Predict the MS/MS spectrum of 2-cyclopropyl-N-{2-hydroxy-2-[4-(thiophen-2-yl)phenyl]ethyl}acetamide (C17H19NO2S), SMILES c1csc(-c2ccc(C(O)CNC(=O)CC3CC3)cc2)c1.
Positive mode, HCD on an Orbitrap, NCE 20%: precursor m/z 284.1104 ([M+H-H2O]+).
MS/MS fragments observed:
55.0539 <6> C4H7+
185.0416 <3> C12H9S+
200.0524 <16> C12H10NS+
202.0681 <100> C12H12NS+
228.0476 <13> C13H10NOS+
242.0996 <4> C15H16NS+
284.1103 <9> C17H18NOS+
